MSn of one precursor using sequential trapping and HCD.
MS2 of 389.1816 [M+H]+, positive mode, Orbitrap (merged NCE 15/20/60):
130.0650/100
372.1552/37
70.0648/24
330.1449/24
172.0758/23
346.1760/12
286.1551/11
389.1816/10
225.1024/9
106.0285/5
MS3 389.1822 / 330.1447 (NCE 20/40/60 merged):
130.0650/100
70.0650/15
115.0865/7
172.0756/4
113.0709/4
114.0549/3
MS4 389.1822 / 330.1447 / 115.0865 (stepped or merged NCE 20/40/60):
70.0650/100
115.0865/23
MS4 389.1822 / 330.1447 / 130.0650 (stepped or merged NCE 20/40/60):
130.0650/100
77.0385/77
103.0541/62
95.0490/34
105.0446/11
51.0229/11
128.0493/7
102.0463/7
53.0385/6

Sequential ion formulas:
C19H25N4O5+, minus C2H5NO gives C17H20N3O4+, minus C12H9NO3 gives C5H11N2O+
C19H25N4O5+, minus C2H5NO gives C17H20N3O4+, minus C8H12N2O4 gives C9H8N+
1. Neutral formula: C19H24N4O5
2. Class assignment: Amino acids, peptides, and analogues
3. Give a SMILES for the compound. N(C(=O)CCn1cc(C(C)=O)c2ccccc21)C(CCCNC(N)=O)C(=O)O
